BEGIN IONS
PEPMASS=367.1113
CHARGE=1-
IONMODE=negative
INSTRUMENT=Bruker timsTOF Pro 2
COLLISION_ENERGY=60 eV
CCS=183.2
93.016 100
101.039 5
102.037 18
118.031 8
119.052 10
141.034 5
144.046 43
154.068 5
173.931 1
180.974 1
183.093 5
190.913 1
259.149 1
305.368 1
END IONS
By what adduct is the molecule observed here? [M+HCOO]-
Candidate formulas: C16H16F2N2O3 (+0.6 ppm), C9H16F2N8OS (-1.5 ppm), C18H20ClFO2 (-1.5 ppm); 62 CHNOPSFCl formulas within 10 ppm
What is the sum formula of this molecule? C16H16F2N2O3
Can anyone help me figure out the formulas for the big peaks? 183.093 C12H11N2-; 144.046 C9H6NO-; 141.034 C10H5O-; 118.031 C4H5FNO2-; 102.037 C4H5FNO-; 93.016 C3H3F2O-
Proposed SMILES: O=C(CCc1ncc(-c2ccccc2)o1)N1CC(O)(C(F)F)C1
